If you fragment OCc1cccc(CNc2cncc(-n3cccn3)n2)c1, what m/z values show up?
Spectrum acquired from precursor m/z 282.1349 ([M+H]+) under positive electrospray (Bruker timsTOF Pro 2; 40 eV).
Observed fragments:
121.0653:100 (C8H9O+),171.0920:56,169.0764:44 (C11H9N2+),91.0548:33 (C7H7+),144.0812:28,142.0656:27,77.0394:22 (C6H5+),104.0626:21 (C8H8+),156.0690:19,145.0514:16 (C7H5N4+),103.0547:16 (C8H7+),115.0549:16,117.0704:15,130.0656:14,93.0453:10 (C5H5N2+)
